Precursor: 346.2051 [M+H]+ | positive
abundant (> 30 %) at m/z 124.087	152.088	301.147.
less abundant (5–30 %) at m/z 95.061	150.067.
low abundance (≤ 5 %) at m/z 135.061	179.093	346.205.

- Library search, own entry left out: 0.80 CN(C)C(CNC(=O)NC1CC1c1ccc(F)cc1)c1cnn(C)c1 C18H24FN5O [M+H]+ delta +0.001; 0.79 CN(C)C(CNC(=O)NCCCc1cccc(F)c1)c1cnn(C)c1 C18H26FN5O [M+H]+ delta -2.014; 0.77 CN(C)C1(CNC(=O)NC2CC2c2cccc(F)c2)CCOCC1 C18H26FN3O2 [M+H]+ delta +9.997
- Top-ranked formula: C18H24FN5O
- Assigned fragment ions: 301.147 C16H18FN4O+, 152.088 C9H11FN+, 150.067 C7H8N3O+, 124.087 C6H10N3+, 95.061 C5H7N2+
- Give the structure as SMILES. CN(C)C(CNC(=O)NC1CC1c1cccc(F)c1)c1cnn(C)c1
- MS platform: Bruker timsTOF Pro 2
- Collision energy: 20 eV
- Collision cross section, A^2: 185.8
